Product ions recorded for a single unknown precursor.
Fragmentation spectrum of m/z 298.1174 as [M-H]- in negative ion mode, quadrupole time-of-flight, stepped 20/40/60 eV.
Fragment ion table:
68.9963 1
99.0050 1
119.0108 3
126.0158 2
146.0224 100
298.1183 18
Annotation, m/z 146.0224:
C6H3F3N-
Product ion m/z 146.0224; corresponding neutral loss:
C8H12N2O
What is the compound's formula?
C14H16F3N3O
Propose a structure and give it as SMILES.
O=C(NC1CC12CCNCC2)c1cnccc1C(F)(F)F
Proper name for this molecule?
N-{6-azaspiro[2.5]octan-1-yl}-4-(trifluoromethyl)pyridine-3-carboxamide
